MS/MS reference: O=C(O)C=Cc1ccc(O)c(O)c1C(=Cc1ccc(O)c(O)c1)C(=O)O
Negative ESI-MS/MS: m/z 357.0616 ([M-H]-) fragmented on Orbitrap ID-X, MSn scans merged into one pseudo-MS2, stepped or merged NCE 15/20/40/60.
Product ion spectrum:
91.0188=0.04
108.0215=0.19
109.0293=1.00
115.0552=0.02
123.0450=0.04
135.0450=0.02
145.0294=0.03
147.0450=0.04
158.0372=0.16
159.0449=0.72
254.0576=0.05
269.0808=0.76
